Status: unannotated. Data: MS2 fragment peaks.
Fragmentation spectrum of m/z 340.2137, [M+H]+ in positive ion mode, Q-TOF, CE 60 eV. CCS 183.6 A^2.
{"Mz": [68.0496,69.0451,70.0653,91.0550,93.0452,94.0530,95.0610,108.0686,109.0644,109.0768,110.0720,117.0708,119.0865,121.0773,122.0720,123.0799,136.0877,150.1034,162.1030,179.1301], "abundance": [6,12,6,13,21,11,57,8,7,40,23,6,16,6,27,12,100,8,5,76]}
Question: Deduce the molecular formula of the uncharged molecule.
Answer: C19H25N5O
Question: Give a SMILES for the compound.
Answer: Cc1ccc(CCNC(=O)N2CCN(c3ccnc(C)n3)CC2)cc1
